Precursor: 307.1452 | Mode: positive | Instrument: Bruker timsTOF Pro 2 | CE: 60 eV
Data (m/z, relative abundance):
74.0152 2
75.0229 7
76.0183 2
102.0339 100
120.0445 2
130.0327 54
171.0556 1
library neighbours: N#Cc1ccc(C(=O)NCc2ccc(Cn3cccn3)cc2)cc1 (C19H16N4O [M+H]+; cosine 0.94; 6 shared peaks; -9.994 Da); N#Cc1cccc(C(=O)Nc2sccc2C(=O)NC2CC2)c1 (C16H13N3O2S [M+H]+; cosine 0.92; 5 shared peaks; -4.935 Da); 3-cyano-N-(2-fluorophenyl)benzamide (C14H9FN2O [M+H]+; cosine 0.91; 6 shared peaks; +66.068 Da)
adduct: [M+H]+
formula: C19H18N2O2
fragments: 102.0339 C7H4N+; 75.0229 C6H3+
smiles: N#Cc1ccc(C(=O)N2CCC(Oc3ccccc3)CC2)cc1
